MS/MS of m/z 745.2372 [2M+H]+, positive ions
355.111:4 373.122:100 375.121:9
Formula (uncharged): C19H20N2O4S. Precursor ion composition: C38H41N4O8S2+. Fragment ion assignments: 373.122 C19H21N2O4S+; 355.111 C19H19N2O3S+. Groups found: carboxylic acid; amide; lactam; benzene ring; thiophene. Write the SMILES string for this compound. CN1C(=O)CC(C(=O)NCCc2ccc(C(=O)O)cc2)C1c1cccs1. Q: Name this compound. 4-(2-{[1-methyl-5-oxo-2-(thiophen-2-yl)pyrrolidin-3-yl]formamido}ethyl)benzoic acid. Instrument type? Bruker timsTOF Pro 2. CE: 20 eV. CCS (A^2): 258.5.
